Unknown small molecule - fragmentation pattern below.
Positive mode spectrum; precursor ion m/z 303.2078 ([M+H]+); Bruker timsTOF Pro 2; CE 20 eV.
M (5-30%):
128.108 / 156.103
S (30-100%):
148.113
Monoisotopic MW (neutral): 302.1994
What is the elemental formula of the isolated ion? C18H27N2O2+
Fragment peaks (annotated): 156.103 C8H14NO2+; 148.113 C10H14N+; 128.108 C7H14NO+
Give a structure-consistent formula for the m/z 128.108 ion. C7H14NO+
Precursor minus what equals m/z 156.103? C10H13N
Candidate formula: C18H26N2O2
How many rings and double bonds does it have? 7
Does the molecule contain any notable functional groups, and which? amide; benzene ring; pyrrolidine
Translate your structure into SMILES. CC(NC(=O)C(C)(C)C)C(=O)N1CCC(c2ccccc2)C1
Title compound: 2,2-dimethyl-N-[1-oxo-1-(3-phenylpyrrolidin-1-yl)propan-2-yl]propanamide
